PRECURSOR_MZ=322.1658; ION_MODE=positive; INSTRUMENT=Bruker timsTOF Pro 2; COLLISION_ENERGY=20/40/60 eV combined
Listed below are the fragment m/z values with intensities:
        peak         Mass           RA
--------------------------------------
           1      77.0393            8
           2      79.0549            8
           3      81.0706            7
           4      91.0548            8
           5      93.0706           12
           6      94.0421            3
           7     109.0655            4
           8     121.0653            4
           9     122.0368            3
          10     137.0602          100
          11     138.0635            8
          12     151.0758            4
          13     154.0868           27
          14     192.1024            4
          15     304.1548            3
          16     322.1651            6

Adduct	[M+H]+
Precursor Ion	C17H24NO5+
Fragments	154.0868 C8H12NO2+, 137.0602 C8H9O2+, 121.0653 C8H9O+, 93.0706 C7H9+, 91.0548 C7H7+, 81.0706 C6H9+, 79.0549 C6H7+, 77.0393 C6H5+
Formula	C17H23NO5
Rdbe	7
Smiles	CC(C)c1occc1C(=O)NC1CCOC2(C1)CC(C(=O)O)C2
Name	8-[2-(propan-2-yl)furan-3-amido]-5-oxaspiro[3.5]nonane-2-carboxylic acid
